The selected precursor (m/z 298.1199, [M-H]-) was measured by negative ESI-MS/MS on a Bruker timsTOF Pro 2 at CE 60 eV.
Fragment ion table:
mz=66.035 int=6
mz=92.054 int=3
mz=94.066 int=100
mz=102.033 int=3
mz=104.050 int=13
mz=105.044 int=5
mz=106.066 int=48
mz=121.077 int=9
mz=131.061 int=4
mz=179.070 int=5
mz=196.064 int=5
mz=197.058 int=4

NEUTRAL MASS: 299.1270
PRECURSOR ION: C16H16N3O3-
FORMULA: C16H17N3O3
RDBE: 10
GROUPS: carboxylic acid, amide, benzene ring, pyrazole
NAME: 5-(4-cyclopropyl-1-methyl-1H-pyrazole-5-amido)-2-methylbenzoic acid
SMILES: Cc1ccc(NC(=O)c2c(C3CC3)cnn2C)cc1C(=O)O
